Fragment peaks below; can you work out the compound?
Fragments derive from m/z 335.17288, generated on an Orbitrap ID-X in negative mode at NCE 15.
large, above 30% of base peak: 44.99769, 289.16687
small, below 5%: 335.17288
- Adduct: [M+HCOO]-
- In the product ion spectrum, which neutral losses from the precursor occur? CH2O2 (formic acid from the adduct) to 289.16687
- Best-fit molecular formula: C15H22N4O2
- Molecule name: 2-methyl-N-[(3S,4S)-3-[(2-methylpyrimidin-4-yl)amino]oxan-4-yl]cyclopropane-1-carboxamide
- Write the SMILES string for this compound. Cc1nccc(NC2COCCC2NC(=O)C2CC2C)n1
